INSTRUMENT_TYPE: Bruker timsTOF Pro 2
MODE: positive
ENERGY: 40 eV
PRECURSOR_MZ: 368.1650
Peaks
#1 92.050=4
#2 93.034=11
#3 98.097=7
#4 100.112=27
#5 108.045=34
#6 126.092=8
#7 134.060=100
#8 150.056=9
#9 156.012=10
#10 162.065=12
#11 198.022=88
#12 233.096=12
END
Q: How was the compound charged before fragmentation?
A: [M+H]+
Q: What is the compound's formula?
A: C17H25N3O4S
Q: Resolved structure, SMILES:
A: O=C(C)Nc1ccc(S(=O)(=O)NC(C)C(=O)N2CCCCCC2)cc1
